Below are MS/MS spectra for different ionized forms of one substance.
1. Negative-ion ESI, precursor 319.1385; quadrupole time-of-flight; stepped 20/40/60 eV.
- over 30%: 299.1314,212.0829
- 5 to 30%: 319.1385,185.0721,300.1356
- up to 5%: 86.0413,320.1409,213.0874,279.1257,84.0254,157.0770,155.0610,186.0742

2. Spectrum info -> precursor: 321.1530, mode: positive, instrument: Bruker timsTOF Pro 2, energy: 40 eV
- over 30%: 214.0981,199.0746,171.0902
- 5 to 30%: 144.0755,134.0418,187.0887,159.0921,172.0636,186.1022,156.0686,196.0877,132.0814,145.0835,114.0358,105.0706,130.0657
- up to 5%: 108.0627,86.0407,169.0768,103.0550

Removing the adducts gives 320.1458 from 319.1385 as [M-H]-, 320.1457 from 321.1530 as [M+H]+.
1. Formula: C16H18F2N4O
2. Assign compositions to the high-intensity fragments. from the [M+H]+ precursor, 214.0981 C12H12N3O+; 199.0746 C11H9N3O+; 186.1022 C11H12N3+; 159.0921 C10H11N2+; 134.0418 C5H6F2NO+
3. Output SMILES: Cc1ccc(-n2cc(NC(=O)N3CCC(F)(F)C3)cn2)c(C)c1
4. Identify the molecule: N-[1-(2,4-dimethylphenyl)-1H-pyrazol-4-yl]-3,3-difluoropyrrolidine-1-carboxamide
